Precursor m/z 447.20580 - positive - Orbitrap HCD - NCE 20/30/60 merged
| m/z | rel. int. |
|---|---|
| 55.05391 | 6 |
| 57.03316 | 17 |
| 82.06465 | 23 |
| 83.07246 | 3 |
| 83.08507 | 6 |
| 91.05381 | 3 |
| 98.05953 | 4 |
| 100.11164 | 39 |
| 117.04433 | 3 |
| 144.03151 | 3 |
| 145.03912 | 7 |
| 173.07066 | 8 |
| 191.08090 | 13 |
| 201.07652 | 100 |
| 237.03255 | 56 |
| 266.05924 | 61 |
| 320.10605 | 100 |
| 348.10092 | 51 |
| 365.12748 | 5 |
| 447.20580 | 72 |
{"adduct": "[M+H]+", "formula": "C22H30N4O4S", "precursor_ion": "C22H31N4O4S+", "fragments": "348.10092 C16H18N3O4S+, 320.10605 C15H18N3O3S+, 266.05924 C11H12N3O3S+, 237.03255 C10H9N2O3S+, 100.11164 C6H14N+", "groups": "amide, sulfonamide, benzene ring, piperidine", "smiles": "O=S(=O)(c1ccc(-c2noc(CC)n2)cc1)N1CCC(C(=O)NC2CCCCC2)CC1", "name": "N-CYCLOHEXYL-1-[4-(5-ETHYL-1,2,4-OXADIAZOL-3-YL)BENZENESULFONYL]PIPERIDINE-4-CARBOXAMIDE"}
